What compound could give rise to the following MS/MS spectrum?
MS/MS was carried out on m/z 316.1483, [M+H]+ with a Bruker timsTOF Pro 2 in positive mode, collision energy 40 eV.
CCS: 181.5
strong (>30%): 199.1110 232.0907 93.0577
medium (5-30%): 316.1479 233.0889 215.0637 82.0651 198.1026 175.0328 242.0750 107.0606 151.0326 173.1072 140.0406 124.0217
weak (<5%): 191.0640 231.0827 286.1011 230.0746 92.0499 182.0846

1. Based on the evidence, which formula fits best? C17H21N3OS
2. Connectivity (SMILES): CCC(C)C(=O)Nc1ccc(Sc2nc(C)cc(C)n2)cc1
